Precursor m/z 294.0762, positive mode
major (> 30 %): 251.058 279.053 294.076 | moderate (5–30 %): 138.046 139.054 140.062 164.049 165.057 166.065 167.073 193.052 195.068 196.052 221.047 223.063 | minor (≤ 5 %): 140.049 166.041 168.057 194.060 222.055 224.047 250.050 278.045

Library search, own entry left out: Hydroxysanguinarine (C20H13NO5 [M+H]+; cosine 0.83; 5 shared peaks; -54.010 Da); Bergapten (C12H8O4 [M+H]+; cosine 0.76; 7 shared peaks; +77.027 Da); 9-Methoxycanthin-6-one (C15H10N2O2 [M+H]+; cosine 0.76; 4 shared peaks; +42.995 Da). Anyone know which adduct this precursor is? [M+H]+. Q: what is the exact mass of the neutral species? 293.0688. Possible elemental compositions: C8H13FN5O4P (0.0 ppm), C17H11NO4 (+0.4 ppm), C12H12ClN5O2 (+3.3 ppm), C7H17FNO8P (+4.6 ppm), C12H20ClNOS2 (+4.9 ppm); 22 CHNOPSFCl formulas within 5 ppm. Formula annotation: C17H11NO4. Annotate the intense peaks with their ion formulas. 279.053 C16H9NO4+; 251.058 C15H9NO3+; 250.050 C15H8NO3+; 223.063 C14H9NO2+; 221.047 C14H7NO2+. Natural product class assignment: Alkaloids > Tyrosine alkaloids. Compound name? Aristololactam. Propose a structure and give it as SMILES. COc1cccc2c1cc1c3c(cc4c(c32)OCO4)C(=O)N1. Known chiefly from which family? Aristolochiaceae. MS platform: Orbitrap ID-X, MSn scans merged into one pseudo-MS2. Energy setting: NCE 20/40/60 merged.
